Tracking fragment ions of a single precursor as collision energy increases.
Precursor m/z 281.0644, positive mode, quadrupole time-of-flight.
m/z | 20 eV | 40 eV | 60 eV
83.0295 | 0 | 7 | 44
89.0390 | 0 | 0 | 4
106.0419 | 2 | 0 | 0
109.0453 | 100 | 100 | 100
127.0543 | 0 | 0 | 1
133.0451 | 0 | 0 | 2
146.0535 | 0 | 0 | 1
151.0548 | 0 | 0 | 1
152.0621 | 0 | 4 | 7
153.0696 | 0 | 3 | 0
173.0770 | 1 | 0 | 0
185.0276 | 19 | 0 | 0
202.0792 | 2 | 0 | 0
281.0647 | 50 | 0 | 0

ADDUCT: [M+H]+
FORMULA: C14H13FO3S
SMILES: CS(=O)(=O)c1ccc(OCc2ccccc2F)cc1
